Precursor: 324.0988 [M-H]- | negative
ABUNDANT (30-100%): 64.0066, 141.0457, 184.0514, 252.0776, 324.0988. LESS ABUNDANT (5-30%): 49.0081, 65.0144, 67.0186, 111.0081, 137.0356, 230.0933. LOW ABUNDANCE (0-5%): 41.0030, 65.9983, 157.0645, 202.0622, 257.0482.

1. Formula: C17H15N3O4
2. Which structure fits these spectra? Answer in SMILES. CCOC(=O)c1cnn(-c2ccccc2)c1NC(=O)c1ccco1
3. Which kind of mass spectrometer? Orbitrap ID-X, MSn scans merged into one pseudo-MS2
4. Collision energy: NCE 20/40/45/60 merged
